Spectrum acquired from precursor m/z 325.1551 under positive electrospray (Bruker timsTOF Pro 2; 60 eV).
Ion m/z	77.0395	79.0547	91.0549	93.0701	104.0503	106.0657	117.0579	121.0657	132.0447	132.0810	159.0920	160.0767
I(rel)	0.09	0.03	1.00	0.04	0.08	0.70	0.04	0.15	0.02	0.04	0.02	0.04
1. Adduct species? [M+H]+
2. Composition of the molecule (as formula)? C19H20N2O3
3. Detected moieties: amide, lactam, methoxy, benzene ring
4. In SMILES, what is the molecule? COc1ccccc1CC(=O)NC1CCN(c2ccccc2)C1=O
